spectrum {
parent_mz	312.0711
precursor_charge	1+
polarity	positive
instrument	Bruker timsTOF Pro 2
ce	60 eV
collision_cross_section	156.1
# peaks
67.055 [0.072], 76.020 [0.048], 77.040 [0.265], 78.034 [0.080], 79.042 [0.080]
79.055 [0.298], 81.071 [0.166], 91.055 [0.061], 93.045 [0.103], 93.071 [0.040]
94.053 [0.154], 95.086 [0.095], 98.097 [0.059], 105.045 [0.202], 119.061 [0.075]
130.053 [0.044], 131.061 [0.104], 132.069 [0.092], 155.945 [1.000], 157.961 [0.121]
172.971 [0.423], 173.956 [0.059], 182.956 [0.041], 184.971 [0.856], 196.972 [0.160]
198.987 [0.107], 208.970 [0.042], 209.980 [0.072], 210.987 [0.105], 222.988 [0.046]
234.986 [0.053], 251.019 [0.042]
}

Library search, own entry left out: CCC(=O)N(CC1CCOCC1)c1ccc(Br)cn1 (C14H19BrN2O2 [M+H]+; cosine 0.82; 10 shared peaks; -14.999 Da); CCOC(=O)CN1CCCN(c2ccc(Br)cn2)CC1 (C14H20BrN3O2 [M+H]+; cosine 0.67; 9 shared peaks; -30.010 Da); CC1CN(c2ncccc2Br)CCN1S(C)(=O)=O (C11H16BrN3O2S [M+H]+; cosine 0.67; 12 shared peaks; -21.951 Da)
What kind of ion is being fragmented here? [M+H]+
Neutral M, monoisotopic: 311.0633
What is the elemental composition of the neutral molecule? C13H18BrN3O
Assigned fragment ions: 184.971 C6H6BrN2+; 172.971 C5H6BrN2+; 155.945 C5H3BrN+; 79.055 C6H7+; 77.040 C6H5+
Structure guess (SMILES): c1(Br)cccnc1N1CCCC(CC(N)=O)CC1
